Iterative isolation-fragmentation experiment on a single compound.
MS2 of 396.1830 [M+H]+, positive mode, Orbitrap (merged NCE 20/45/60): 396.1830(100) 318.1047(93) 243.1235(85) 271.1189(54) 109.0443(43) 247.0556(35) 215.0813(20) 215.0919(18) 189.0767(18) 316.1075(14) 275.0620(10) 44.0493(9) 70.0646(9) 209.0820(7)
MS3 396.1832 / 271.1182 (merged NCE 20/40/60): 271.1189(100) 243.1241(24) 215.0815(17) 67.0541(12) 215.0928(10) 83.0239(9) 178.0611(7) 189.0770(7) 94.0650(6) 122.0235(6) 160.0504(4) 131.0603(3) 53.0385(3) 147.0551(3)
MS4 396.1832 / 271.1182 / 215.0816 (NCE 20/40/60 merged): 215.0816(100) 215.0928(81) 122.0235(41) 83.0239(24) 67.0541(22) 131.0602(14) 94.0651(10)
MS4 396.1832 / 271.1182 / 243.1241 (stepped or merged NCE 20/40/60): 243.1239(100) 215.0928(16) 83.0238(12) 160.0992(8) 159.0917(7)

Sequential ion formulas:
C21H23FN5O2+, minus C7H8FN gives C14H15N4O2+, minus C2H4N2 gives C12H11N2O2+
C21H23FN5O2+, minus C7H8FN gives C14H15N4O2+, minus CO gives C13H15N4O+
{"formula": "C21H22FN5O2", "smiles": "c1cc(CNC(=O)C2CCCN(c3ccc(-c4nc(C)no4)cn3)C2)ccc1F"}
